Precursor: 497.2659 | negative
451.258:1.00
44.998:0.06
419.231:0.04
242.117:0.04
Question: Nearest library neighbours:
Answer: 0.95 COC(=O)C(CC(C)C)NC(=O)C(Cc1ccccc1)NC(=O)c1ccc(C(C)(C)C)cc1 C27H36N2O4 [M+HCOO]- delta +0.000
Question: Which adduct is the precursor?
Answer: [M+HCOO]-
Question: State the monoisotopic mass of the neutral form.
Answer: 452.2675
Question: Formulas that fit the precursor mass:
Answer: C27H36N2O4 (+0.4 ppm), C30H35F3 (-3.1 ppm), C27H39ClF2O (+4.3 ppm); 42 CHNOPSFCl formulas within 5 ppm
Question: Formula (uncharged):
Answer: C27H36N2O4
Question: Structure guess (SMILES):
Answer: COC(=O)C(Cc1ccccc1)NC(=O)C(CC(C)C)NC(=O)c1ccc(C(C)(C)C)cc1
Question: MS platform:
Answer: Orbitrap ID-X
Question: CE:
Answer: 15% (normalized)
